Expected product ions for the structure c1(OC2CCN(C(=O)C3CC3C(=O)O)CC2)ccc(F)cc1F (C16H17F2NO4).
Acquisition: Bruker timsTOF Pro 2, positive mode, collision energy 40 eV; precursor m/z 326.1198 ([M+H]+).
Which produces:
<mzs>81.0579 82.0658 84.0814 95.0133 108.0812 110.0606 113.0235 122.0969 123.1045 124.0397 127.0363 143.0309 150.0918 151.0991 169.0462 178.0866 179.0937 214.1051 240.0840 308.1104</mzs>
<intensities>9 10 100 8 7 22 22 17 19 28 7 16 15 11 11 14 10 7 9 12</intensities>
CCS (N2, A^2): 177.2
